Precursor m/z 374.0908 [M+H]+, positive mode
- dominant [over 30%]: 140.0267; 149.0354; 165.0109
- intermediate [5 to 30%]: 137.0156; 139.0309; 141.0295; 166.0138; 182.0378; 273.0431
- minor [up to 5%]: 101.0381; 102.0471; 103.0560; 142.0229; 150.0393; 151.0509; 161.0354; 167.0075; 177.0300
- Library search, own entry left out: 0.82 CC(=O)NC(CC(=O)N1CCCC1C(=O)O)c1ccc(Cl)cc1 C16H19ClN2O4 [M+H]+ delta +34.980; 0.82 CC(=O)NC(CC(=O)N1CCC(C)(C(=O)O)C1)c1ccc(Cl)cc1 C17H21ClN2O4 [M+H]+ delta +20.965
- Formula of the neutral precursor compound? C18H16ClN3O4
- Annotation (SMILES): CC(=O)NC(CC(=O)Nc1ccc2oc(=O)[nH]c2c1)c1ccc(Cl)cc1
- Which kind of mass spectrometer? Bruker timsTOF Pro 2
- Which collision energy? 40 eV
- Collision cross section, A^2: 197.4
